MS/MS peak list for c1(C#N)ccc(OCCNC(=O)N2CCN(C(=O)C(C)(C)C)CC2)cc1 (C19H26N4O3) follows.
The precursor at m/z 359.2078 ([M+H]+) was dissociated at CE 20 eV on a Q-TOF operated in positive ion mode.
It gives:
* 85.0653: 6
* 87.0923: 100
* 171.1497: 31
* 197.1288: 5
* 257.1399: 3
* 273.1353: 5
* 275.1515: 13
* 359.2083: 30
